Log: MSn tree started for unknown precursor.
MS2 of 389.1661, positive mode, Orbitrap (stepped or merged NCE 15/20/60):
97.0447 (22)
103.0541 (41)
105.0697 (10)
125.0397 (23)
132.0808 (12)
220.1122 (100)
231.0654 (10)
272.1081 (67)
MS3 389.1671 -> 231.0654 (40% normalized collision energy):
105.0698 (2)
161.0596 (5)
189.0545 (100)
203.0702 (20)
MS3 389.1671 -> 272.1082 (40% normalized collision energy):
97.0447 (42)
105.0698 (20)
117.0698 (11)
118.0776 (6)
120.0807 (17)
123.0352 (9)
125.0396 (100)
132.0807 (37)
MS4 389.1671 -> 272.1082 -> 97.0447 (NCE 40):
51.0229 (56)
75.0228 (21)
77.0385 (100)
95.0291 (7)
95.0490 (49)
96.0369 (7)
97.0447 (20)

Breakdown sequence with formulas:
C24H22FN2O2+ -(C8H7N)-> C16H15FNO2+ -(C10H9NO2)-> C6H6F+
Adduct: [M+H]+
Formula: C24H21FN2O2
Smiles: O=C(COc1ccc(F)cc1)NCC(c1ccccc1)c1c[nH]c2ccccc12
